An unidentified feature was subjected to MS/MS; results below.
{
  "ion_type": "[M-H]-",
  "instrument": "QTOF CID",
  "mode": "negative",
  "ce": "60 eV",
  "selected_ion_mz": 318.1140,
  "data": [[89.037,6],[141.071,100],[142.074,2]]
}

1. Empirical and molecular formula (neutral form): C20H17NO3
2. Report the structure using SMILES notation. O=C(Cc1cccc2ccccc12)NCc1ccc(C(=O)O)cc1
